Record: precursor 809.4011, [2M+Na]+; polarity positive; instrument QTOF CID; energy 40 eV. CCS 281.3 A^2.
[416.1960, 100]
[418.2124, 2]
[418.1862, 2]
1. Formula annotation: C23H27N3O3
2. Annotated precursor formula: C46H54N6NaO6+
3. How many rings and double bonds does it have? 12
